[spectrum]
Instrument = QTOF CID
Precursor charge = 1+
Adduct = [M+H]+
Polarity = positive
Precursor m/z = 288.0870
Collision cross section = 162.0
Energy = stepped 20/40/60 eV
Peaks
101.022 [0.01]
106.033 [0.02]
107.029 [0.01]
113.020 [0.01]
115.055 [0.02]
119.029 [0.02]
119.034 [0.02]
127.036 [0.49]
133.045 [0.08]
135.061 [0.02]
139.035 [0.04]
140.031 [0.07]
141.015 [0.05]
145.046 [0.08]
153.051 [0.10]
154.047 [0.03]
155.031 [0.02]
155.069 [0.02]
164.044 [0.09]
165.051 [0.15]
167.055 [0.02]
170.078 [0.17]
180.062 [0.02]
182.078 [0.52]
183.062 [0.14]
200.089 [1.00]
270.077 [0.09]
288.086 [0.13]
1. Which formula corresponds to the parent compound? C13H15F2NO2S
2. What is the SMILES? CSCC(=O)NC1CCOC1c1ccc(F)c(F)c1
